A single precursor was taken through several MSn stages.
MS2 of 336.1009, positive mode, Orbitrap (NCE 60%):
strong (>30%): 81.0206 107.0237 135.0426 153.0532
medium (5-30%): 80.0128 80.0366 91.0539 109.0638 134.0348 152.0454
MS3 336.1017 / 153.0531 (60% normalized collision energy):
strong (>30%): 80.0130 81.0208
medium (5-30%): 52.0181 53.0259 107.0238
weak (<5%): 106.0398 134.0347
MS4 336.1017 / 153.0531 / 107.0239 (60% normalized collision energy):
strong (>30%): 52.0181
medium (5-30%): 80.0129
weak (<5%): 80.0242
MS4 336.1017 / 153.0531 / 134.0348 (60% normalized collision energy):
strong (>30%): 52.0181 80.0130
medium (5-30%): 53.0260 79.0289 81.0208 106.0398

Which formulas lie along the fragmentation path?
C15H18N3O4S+, minus C9H11O2S gives C6H7N3O2+, minus CH4NO gives C5H3N2O+
C15H18N3O4S+, minus C9H11O2S gives C6H7N3O2+, minus H3O gives C6H4N3O+
- Adduct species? [M+H]+
- Empirical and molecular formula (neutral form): C15H17N3O4S
- Give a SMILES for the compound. CCOC(=O)c1cnn2c1N(S(=O)(=O)c1cccc(C)c1)CC2
